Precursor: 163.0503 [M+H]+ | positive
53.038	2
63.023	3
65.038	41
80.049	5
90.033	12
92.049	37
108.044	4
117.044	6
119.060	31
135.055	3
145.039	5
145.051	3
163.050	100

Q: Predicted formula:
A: C8H6N2O2
Q: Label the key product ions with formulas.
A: 145.039 C8H5N2O+; 119.060 C7H7N2+; 117.044 C7H5N2+
Q: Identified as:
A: 1H-Indazole-6-carboxylic acid
Q: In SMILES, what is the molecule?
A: O=C(O)c1ccc2cn[nH]c2c1
Q: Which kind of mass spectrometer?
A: Orbitrap ID-X
Q: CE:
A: NCE 20/45/60 merged
